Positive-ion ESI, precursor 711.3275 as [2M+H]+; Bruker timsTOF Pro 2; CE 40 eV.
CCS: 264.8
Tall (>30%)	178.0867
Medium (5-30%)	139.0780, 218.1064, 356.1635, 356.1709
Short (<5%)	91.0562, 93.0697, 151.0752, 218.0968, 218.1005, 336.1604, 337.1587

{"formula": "C18H23F2NO4", "fragments": "336.1604 C18H23FNO4+, 178.0867 C10H12NO2+, 151.0752 C9H11O2+", "rdbe": "7", "smiles": "CCOc1cccc(CNC(=O)C2CC23CCOCC3)c1OC(F)F", "name": "N-{[2-(difluoromethoxy)-3-ethoxyphenyl]methyl}-6-oxaspiro[2.5]octane-1-carboxamide"}
